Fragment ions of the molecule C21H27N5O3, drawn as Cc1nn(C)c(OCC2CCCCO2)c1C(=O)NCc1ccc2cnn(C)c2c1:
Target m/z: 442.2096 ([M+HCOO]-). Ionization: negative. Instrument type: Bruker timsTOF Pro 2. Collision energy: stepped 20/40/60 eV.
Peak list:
mz,intensity,formula
396.2058,91,C21H26N5O3-
298.1316,100,C15H16N5O2-
145.0778,2,C9H9N2-
111.0554,16,C5H7N2O-
Ion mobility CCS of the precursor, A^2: 199.3
